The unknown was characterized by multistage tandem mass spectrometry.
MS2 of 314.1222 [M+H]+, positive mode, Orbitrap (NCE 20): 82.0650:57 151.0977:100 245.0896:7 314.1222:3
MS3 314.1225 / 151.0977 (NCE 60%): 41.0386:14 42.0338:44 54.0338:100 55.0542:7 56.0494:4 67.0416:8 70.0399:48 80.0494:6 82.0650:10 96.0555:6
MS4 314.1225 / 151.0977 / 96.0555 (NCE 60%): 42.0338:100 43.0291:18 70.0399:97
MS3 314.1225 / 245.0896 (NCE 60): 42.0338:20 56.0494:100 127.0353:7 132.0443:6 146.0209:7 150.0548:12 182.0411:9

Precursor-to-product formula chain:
C13H15F3N5O+, minus C6H4F3NO gives C7H11N4+, minus C3H5N gives C4H6N3+
C13H15F3N5O+, minus C2H3N3 gives C11H12F3N2O+
Determine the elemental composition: C13H14F3N5O
In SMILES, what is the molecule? FC(F)(F)c1cc(OC2CN(CCn3nccn3)C2)ccn1
